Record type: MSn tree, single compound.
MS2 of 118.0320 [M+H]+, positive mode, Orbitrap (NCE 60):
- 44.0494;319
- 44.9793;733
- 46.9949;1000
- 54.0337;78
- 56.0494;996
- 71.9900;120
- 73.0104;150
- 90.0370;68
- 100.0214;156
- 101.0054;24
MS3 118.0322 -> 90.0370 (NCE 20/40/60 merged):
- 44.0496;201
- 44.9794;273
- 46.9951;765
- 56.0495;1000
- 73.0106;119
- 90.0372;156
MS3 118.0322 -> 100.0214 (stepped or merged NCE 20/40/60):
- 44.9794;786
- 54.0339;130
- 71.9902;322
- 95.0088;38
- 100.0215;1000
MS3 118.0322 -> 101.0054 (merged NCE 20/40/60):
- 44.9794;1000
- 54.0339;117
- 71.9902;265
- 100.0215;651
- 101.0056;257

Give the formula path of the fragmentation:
C4H8NOS+ -(CO)-> C3H8NS+
C4H8NOS+ -(H2O)-> C4H6NS+
C4H8NOS+ -(H3N)-> C4H5OS+
Q: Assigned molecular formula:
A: C4H7NOS
Q: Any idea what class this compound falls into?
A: Carboxylic acids and derivatives / Amino acids, peptides, and analogues
Q: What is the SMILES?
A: NC1CCSC1=O
Q: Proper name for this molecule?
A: Homocysteine thiolactone
Q: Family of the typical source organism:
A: Hominidae
